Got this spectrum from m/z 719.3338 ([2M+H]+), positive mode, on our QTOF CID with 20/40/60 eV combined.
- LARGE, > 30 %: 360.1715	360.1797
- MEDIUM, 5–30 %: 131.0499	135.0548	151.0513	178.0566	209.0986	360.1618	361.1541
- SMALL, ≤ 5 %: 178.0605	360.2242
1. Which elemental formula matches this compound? C22H21N3O2
2. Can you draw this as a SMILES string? O=C(c1ccccc1CCc1ccccc1)N1CCc2nc[nH]c(=O)c2C1
